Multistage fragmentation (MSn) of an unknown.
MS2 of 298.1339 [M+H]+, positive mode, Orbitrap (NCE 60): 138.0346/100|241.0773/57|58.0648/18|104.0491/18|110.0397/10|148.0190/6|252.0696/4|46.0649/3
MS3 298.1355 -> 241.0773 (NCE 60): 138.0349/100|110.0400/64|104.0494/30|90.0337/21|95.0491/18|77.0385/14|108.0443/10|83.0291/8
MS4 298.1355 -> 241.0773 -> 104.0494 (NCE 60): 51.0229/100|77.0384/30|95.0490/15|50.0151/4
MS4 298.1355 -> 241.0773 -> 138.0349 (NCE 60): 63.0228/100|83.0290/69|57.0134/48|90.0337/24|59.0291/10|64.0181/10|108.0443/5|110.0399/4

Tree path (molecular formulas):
C17H17FN3O+ -(C3H7N)-> C14H10FN2O+
1. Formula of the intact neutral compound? C17H16FN3O
2. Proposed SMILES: CCC(N)c1nc2cccc(F)c2c(=O)n1-c1ccccc1
